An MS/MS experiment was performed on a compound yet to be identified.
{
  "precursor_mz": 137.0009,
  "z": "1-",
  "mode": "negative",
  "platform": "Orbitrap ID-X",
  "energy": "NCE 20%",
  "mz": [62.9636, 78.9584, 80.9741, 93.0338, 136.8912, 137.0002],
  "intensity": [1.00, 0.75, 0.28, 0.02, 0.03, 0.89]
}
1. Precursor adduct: [M-H]-
2. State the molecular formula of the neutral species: C3H7O4P
3. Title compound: Fosfomycin
4. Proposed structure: CC1OC1P(=O)(O)O
5. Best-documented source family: Streptomycetaceae
